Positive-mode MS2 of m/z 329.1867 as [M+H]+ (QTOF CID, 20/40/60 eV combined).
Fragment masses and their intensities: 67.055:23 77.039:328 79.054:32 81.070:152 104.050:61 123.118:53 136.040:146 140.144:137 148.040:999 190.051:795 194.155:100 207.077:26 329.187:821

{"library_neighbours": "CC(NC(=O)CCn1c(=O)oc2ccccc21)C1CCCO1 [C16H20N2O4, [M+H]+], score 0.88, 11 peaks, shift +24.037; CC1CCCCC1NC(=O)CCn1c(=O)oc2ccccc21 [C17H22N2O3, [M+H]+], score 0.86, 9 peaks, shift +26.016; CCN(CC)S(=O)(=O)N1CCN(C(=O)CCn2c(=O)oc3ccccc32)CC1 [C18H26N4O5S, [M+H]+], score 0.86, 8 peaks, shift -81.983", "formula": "C19H24N2O3", "smiles": "C1CCN(C(=O)CCn2c(=O)oc3ccccc32)C1C1CCCC1", "name": "3-[3-(2-cyclopentylpyrrolidin-1-yl)-3-oxopropyl]-2,3-dihydro-1,3-benzoxazol-2-one"}
